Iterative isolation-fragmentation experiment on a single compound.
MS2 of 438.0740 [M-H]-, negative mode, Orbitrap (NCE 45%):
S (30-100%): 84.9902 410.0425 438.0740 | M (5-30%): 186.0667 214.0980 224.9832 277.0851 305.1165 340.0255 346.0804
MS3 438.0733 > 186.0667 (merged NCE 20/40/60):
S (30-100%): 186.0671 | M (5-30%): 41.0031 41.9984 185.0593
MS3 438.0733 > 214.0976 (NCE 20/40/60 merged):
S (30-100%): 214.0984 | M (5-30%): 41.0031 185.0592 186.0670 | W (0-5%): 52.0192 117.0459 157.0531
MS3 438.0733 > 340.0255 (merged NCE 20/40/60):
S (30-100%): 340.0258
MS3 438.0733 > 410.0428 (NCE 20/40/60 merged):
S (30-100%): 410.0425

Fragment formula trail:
C19H15F3N3O4S- -(C9H7F3O3S)-> C10H8N3O-
C19H15F3N3O4S- -(C7H3F3O3S)-> C12H12N3O-
C19H15F3N3O4S- -(C2H4)-> C17H11F3N3O4S-
Anyone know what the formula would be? C19H16F3N3O4S
Translate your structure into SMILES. CCOc1ccc(-c2cccc(NS(=O)(=O)c3ccc(OC(F)(F)F)cc3)c2)nn1
